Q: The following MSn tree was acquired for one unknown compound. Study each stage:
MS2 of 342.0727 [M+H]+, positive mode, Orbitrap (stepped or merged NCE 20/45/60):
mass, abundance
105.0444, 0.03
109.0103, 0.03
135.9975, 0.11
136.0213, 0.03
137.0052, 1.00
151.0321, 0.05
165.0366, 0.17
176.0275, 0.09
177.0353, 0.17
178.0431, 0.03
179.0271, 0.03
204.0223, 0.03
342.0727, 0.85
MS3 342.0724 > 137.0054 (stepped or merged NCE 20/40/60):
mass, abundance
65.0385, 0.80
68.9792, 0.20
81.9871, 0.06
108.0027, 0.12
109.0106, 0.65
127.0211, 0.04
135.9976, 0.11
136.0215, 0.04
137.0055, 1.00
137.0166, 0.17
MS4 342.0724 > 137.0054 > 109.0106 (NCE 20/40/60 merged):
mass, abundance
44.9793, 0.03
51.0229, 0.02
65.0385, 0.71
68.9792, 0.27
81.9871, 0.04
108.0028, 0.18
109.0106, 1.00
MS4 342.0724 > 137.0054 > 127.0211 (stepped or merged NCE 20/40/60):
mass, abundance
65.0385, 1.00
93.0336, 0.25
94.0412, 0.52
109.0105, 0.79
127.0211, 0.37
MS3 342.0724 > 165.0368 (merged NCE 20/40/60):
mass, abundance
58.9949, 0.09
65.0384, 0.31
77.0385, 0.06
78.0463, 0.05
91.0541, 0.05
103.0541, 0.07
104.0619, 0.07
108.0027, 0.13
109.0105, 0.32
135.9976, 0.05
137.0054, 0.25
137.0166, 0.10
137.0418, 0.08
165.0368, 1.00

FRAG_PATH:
C17H16N3OS2+ -(C10H11N3S)-> C7H5OS+ -(CO)-> C6H5S+
C17H16N3OS2+ -(C8H7N3S)-> C9H9OS+
- Which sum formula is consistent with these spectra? C17H15N3OS2
- Propose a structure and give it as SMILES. CCSc1ccc(C(=O)Nc2nc(-c3cccnc3)cs2)cc1
